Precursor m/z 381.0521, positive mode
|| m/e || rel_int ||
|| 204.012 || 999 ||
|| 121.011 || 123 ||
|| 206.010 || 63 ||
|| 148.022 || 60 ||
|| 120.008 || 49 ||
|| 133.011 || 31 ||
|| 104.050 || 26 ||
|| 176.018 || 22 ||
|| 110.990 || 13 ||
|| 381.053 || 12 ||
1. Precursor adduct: [M+H]+
2. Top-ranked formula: C17H11F3N2O3S
3. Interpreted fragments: 204.012 C10H6NO2S+; 120.008 C6H2NO2+
4. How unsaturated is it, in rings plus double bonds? 12
5. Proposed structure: O=C(Nc1cccc(OC(F)(F)F)c1)c1ccc(-c2cccs2)[nH]c1=O
6. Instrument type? Bruker timsTOF Pro 2
7. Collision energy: stepped 20/40/60 eV
8. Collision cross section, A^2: 185.8
